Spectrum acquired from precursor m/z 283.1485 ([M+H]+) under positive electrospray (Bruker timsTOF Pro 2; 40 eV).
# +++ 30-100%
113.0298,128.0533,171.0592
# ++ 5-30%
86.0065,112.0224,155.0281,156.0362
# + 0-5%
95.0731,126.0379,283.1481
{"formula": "C14H22N2O2S", "smiles": "CCCC1(NC(=O)c2cnc(C(C)C)s2)CCOC1", "name": "2-(propan-2-yl)-N-(3-propyloxolan-3-yl)-1,3-thiazole-5-carboxamide"}
